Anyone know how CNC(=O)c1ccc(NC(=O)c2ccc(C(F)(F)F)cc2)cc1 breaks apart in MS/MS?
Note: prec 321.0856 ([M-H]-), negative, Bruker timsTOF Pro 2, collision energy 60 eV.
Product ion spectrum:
big peaks (over 30%): m/z 145.027 [C7H4F3-]	118.030 [C7H4NO-]
mid-size peaks (5 to 30%): m/z 125.020 [C7H3F2-]	105.014 [C7H2F-]
Collision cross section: 174.6
